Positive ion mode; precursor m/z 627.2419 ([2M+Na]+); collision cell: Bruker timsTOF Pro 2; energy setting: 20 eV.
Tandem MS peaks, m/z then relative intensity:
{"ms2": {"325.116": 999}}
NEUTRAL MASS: 302.1267
FORMULA: C16H18N2O4
PRECURSOR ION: C32H36N4NaO8+
FRAGMENTS: 325.116 C16H18N2NaO4+
SMILES: CCC(C)(NC(=O)c1nc(-c2ccccc2)oc1C)C(=O)O
